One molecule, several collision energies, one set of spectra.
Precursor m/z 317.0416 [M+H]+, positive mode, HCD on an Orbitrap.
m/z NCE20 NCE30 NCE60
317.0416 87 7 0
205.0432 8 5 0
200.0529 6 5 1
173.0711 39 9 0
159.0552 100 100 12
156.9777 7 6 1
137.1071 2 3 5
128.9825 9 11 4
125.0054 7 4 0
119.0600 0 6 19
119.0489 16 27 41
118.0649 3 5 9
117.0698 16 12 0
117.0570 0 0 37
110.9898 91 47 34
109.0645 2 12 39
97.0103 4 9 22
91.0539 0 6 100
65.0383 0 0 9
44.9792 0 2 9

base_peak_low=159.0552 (C9H7N2O+); base_peak_high=91.0539 (C7H7+)
Give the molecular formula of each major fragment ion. 159.0552 C9H7N2O+; 128.9825 C5H5S2+; 119.0600 C7H7N2+; 110.9898 C5H3OS+; 97.0103 C5H5S+; 91.0539 C7H7+. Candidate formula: C15H12N2O2S2. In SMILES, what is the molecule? Cc1cccc(-c2nnc(SCC(=O)c3cccs3)o2)c1.
